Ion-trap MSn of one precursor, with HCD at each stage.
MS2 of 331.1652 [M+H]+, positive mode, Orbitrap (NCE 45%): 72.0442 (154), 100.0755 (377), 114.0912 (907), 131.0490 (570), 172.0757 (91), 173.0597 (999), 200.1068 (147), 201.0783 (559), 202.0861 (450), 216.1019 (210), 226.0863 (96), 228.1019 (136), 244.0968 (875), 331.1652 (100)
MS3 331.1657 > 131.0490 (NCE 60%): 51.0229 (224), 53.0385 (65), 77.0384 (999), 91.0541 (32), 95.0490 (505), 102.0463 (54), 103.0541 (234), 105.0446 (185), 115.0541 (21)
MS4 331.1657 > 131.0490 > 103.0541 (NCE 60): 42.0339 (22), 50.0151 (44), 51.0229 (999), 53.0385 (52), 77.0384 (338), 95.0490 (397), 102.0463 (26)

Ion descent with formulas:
C18H23N2O4+ -(C9H16N2O3)-> C9H7O+ -(CO)-> C8H7+
1. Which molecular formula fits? C18H22N2O4
2. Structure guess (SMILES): CC(=O)C1=C(O)C(=O)N(CCN2CCOCC2)C1c1ccccc1
